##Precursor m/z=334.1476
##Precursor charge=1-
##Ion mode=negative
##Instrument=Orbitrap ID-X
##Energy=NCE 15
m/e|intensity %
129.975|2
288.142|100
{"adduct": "[M+HCOO]-", "neutral_mass": "289.1489", "precursor_ion": "C15H22F2NO5-", "fragments": "288.142 C14H20F2NO3-", "neutral_losses": "CH2O2 (formic acid from the adduct) to 288.142", "formula": "C14H21F2NO3", "rdbe": "4", "groups": "carboxylic acid, amide, piperidine", "smiles": "O=C(O)CC1CCN(C(=O)C2CCC(F)(F)CC2)CC1"}
